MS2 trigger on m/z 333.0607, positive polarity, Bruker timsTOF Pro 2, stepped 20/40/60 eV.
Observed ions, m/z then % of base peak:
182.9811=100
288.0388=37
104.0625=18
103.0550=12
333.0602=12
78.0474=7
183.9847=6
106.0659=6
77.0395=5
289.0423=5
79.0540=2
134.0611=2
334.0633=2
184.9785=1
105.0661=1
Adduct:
[M+H]+
Exact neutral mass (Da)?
332.0524
What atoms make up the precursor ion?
C16H18BrN2O+
Note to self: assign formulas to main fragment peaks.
288.0388 C15H15BrN+, 182.9811 C8H8Br+, 104.0625 C8H8+
Ion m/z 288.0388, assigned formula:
C15H15BrN+
Loss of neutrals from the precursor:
CH3NO (formamide (or NH3 + CO)) to 288.0388
Notable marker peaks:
77.0395 = phenyl
What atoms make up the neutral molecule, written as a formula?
C16H17BrN2O
Compute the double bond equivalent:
9
Substructures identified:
amide, secondary amine, benzene ring, aryl bromide
Give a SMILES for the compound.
Cc1cccc(CNC(C(N)=O)c2ccccc2)c1Br
